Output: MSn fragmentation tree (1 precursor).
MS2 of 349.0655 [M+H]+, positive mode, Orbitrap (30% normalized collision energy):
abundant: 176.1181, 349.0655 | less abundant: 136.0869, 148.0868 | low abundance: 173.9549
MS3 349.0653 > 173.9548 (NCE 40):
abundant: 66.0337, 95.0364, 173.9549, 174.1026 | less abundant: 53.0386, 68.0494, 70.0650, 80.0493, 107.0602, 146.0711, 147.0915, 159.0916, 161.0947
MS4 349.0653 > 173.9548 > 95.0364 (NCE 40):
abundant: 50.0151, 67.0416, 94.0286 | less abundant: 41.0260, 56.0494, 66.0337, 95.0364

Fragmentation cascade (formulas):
C15H18BrN4O+ -(C10H13N3)-> C5H5BrNO+ -(Br)-> C5H5NO+
Question: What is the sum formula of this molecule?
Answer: C15H17BrN4O
Question: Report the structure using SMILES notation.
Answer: Cc1ncnc(N2CCC(Oc3ccncc3Br)C2)c1C
